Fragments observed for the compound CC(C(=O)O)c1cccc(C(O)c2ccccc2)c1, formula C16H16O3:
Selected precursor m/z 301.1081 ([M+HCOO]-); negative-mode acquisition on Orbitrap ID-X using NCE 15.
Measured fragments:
'261.1119' '10', '255.1017' '28', '243.1016' '46', '211.1117' '50', '209.0962' '100', '199.0756' '15', '137.0601' '4'
